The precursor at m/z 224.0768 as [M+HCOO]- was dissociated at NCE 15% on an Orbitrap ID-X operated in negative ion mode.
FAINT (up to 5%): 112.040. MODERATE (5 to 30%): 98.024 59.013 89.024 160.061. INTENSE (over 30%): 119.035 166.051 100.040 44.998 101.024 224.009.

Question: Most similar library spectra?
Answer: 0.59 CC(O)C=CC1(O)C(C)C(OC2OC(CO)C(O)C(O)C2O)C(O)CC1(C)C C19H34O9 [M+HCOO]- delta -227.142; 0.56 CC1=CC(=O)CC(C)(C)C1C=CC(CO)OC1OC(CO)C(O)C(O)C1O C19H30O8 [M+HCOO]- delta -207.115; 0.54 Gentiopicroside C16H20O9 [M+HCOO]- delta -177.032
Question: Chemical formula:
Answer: C6H13NO5
Question: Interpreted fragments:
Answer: 160.061 C6H10NO4-; 119.035 C4H7O4-; 112.040 C5H6NO2-; 101.024 C4H5O3-; 100.040 C4H6NO2-; 98.024 C4H4NO2-; 89.024 C3H5O3-; 59.013 C2H3O2-
